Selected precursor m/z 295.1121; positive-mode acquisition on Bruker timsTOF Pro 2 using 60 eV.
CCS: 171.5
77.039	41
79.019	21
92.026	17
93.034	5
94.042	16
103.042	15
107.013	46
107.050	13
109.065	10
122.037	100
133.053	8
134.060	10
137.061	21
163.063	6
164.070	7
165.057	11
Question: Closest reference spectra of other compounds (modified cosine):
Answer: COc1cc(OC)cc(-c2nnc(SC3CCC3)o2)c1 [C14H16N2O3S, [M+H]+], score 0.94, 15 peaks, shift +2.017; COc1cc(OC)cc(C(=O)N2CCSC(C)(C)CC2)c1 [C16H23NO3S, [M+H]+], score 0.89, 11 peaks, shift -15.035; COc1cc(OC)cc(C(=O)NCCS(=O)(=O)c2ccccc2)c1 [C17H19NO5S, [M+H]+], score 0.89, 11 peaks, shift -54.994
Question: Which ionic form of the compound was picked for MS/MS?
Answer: [M+H]+
Question: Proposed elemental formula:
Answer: C14H18N2O3S
Question: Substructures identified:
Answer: methoxy, thioether, benzene ring
Question: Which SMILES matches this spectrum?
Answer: CCC(C)Sc1nnc(-c2cc(OC)cc(OC)c2)o1
